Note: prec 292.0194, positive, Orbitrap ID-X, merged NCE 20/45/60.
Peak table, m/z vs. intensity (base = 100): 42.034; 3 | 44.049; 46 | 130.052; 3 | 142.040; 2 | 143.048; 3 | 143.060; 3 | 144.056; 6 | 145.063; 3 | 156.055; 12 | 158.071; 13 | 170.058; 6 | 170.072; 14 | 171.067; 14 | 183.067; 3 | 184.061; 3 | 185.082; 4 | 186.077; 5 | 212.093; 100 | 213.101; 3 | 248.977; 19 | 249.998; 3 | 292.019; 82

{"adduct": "[M+H]+", "neutral_mass": "291.0120", "precursor_ion": "C11H11BrN5+", "fragments": "248.977 C9H6BrN4+, 212.093 C11H10N5+, 186.077 C9H8N5+, 185.082 C10H9N4+, 171.067 C9H7N4+, 170.058 C9H6N4+, 144.056 C8H6N3+, 44.049 C2H6N+", "neutral_losses": "BrH (hydrogen bromide) to 212.093", "formula": "C11H10BrN5", "rdbe": "9", "class": "Diazanaphthalenes / Benzodiazines", "groups": "aniline nitrogen; guanidine; benzene ring; aryl bromide", "smiles": "Brc1c(NC2=NCCN2)ccc2nccnc12", "name": "brimonidine"}
